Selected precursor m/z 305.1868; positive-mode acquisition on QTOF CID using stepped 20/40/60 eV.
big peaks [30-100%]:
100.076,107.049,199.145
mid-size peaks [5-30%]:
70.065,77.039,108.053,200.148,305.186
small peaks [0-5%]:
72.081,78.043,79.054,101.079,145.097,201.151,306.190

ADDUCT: [M+H]+
FORMULA: C17H24N2O3
SMILES: CN1CCOC(C(=O)N(Cc2ccc(O)cc2)CC2CC2)C1
